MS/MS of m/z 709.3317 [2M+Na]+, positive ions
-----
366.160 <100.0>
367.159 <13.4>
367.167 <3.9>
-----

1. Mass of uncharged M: 343.1707
2. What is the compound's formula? C16H23F2N3O3
3. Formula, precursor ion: C32H46F4N6NaO6+
4. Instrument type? Bruker timsTOF Pro 2
5. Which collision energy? 20/40/60 eV combined
6. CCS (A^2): 245.1
